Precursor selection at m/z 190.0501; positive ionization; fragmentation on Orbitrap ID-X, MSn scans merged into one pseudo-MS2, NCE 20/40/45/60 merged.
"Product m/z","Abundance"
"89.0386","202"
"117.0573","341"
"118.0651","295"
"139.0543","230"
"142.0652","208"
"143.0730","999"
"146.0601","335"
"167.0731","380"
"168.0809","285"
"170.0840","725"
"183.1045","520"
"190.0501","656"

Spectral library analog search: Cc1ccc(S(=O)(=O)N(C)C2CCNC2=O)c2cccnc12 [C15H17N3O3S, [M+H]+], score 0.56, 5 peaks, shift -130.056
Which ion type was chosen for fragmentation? [M+H]+
Neutral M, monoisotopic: 189.0426
Write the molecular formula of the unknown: C10H7NO3
For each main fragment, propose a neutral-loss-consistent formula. 146.0601 C9H8NO+; 118.0651 C8H8N+; 117.0573 C8H7N+
How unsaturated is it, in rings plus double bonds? 8
How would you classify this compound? Quinolines and derivatives / Quinoline carboxylic acids
Functional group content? carboxylic acid; phenol; benzene ring; pyridine
SMILES: O=C(O)c1ccc(O)c2ncccc12
